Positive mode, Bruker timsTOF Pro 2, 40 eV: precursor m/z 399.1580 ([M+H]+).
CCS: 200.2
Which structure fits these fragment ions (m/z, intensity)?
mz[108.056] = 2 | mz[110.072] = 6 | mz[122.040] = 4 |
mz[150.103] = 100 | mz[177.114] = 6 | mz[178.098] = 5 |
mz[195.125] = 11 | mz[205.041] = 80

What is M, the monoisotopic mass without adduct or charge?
398.1503
Formula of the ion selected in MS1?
C19H20FN6O3+
Major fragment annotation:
205.041 C10H6FN2O2+; 195.125 C9H15N4O+; 177.114 C9H13N4+; 150.103 C8H12N3+; 110.072 C5H8N3+
Give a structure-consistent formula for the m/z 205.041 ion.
C10H6FN2O2+
Mass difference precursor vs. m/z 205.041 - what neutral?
C9H14N4O
State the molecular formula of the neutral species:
C19H19FN6O3
Structure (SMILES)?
Cn1cc(N2CCCC(NC(=O)c3nn(-c4ccccc4F)cc3O)C2=O)cn1
